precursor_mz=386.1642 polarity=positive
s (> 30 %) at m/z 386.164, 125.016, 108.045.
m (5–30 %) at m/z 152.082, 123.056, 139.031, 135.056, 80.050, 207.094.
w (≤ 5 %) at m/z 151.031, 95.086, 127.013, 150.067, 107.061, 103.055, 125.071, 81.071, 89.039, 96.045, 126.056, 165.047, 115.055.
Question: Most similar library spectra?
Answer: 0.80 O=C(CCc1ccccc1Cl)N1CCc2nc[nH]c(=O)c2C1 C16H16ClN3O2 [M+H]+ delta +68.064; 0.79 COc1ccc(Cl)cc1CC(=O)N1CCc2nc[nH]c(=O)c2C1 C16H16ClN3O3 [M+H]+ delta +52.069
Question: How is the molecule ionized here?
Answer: [M+H]+
Question: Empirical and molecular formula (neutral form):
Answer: C21H24ClN3O2
Question: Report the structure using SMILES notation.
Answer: O=C(N1CCc2nc[nH]c(=O)c2C1)C1(Cc2cccc(Cl)c2)CCCCC1
Question: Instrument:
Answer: Bruker timsTOF Pro 2
Question: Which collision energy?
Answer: 20/40/60 eV combined
Question: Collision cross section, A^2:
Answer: 183.4
